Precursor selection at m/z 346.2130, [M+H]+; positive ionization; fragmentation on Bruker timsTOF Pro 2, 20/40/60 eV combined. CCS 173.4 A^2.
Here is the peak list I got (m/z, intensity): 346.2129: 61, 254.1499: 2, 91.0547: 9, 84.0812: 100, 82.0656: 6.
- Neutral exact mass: 345.2052
- Precursor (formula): C19H28N3O3+
- Major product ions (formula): 91.0547 C7H7+, 84.0812 C5H10N+, 82.0656 C5H8N+
- Which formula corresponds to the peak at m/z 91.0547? C7H7+
- The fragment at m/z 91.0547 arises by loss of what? C12H21N3O3
- Substructure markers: 91.0547 = benzyl/tropylium
- Which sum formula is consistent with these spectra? C19H27N3O3
- Calc. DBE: 8
- Can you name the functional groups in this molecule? amide; tertiary amine; benzene ring; piperazine; pyrrolidine
- SMILES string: CN1CCCC1C(=O)N1CCN(C(=O)COCc2ccccc2)CC1
